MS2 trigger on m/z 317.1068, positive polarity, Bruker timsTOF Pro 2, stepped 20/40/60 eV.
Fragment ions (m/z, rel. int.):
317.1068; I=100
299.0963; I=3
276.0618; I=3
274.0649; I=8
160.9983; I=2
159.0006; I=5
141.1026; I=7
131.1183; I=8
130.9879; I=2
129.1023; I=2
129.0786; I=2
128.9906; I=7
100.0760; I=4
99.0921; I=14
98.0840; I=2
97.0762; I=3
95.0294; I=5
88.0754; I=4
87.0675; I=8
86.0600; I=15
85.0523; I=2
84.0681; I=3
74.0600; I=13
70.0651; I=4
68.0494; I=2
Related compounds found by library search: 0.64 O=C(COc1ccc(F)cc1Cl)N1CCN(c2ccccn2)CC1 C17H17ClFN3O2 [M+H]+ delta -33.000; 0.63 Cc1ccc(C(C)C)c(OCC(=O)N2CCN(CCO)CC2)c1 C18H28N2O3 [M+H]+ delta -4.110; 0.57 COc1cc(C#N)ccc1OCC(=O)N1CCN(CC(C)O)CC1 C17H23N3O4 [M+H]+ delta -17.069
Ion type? [M+H]+
Suggest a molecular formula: C14H18ClFN2O3
Loss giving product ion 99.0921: C9H8ClFO3
Structure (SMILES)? O=C(COc1ccc(F)cc1Cl)N1CCN(CCO)CC1
Record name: 2-(2-chloro-4-fluorophenoxy)-1-[4-(2-hydroxyethyl)piperazin-1-yl]ethan-1-one
